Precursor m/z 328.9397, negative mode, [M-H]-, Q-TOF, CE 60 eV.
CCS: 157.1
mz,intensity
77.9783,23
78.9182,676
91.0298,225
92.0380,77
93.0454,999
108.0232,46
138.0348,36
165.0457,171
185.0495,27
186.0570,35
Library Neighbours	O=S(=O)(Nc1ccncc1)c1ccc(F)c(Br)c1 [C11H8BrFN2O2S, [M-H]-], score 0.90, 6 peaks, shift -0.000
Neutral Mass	329.9474
Formula	C11H8BrFN2O2S
Smiles	O=S(=O)(Nc1cccnc1)c1ccc(F)c(Br)c1
